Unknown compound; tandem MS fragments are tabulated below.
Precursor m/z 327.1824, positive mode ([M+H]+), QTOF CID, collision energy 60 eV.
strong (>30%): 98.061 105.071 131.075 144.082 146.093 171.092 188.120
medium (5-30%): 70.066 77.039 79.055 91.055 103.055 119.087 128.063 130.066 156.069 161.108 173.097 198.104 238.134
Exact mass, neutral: 326.1743
Determine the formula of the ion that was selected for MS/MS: C18H23N4O2+
Determine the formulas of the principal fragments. 188.120 C11H14N3+; 171.092 C11H11N2+; 105.071 C8H9+; 98.061 C5H8NO+; 70.066 C4H8N+
What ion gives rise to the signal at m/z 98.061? C5H8NO+
m/z 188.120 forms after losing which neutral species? C7H9NO2
Are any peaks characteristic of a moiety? 77.039 = phenyl, 70.066 = pyrrolinium (proline/pyrrolidine immonium)
Which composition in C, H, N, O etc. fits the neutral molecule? C18H22N4O2
Ring/double-bond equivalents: 10
Functional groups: amide; benzene ring; pyrrolidine; pyrazole
In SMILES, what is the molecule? CC(=O)N1CCC(C(=O)Nc2cc(-c3cc(C)cc(C)c3)n[nH]2)C1
